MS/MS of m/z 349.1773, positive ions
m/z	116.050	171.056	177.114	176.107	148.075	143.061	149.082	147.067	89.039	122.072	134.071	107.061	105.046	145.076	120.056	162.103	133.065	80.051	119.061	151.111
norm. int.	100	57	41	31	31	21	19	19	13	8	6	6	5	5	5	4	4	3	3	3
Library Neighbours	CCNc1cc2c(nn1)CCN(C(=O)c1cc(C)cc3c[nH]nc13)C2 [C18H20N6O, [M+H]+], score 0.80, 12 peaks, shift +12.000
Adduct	[M+H]+
Candidate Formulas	C19H20N6O (+0.5 ppm), C18H33ClS2 (-3.4 ppm), C14H20F4N6 (+4.2 ppm), C18H27F3OS (-9.9 ppm); 54 CHNOPSFCl formulas within 10 ppm
Formula	C19H20N6O
Fragments	177.114 C9H13N4+; 171.056 C10H7N2O+; 143.061 C9H7N2+
Smiles	CCNc1cc2c(nn1)CCN(C(=O)c1cncn1-c1ccccc1)C2
Instrument	Bruker timsTOF Pro 2
Collision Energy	60 eV
Ccs	188.6
